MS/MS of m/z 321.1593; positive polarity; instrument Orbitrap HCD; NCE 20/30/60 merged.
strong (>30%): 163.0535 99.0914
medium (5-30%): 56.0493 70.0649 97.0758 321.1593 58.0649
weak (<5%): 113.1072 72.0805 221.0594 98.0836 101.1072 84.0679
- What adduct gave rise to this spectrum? [M+H]+
- Which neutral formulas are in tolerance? C12H24N4O4S (+0.6 ppm), C14H25ClF4O (-3.1 ppm), C15H23F3N2S (-4.3 ppm); 18 CHNOPSFCl formulas within 5 ppm
- Molecular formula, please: C12H24N4O4S
- Fragment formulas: 163.0535 C5H11N2O2S+, 99.0914 C5H11N2+, 56.0493 C3H6N+
- What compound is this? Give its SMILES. CC(C(=O)O)N1CCN(S(=O)(=O)N2CCN(C)CC2)CC1
- What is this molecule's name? 2-{4-[(4-methylpiperazin-1-yl)sulfonyl]piperazin-1-yl}propanoic acid
